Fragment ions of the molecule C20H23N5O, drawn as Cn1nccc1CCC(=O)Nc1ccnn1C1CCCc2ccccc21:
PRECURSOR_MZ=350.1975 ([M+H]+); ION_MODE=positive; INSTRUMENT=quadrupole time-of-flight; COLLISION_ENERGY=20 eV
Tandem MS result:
84.0564	3	C3H6N3+
131.0860	35	C10H11+
137.0716	5	C7H9N2O+
220.1197	100	C10H14N5O+
